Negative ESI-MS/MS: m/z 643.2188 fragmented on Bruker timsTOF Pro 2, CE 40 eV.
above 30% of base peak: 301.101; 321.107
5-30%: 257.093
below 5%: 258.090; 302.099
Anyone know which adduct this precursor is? [2M-H]-
Which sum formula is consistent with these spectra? C16H16F2N2O3
Compound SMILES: Cc1ccc(C(=O)NCc2cccc(OCC(F)F)n2)cc1O
